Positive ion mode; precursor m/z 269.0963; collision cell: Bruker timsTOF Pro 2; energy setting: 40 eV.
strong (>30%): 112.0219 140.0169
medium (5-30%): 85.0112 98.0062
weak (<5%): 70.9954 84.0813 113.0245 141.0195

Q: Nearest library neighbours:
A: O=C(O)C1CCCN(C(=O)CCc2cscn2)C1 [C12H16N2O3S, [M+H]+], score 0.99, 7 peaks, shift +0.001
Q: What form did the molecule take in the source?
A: [M+H]+
Q: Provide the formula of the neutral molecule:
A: C12H16N2O3S
Q: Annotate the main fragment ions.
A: 140.0169 C6H6NOS+, 112.0219 C5H6NS+, 98.0062 C4H4NS+
Q: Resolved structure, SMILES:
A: CC1(C(=O)O)CCN(C(=O)CCc2cscn2)C1
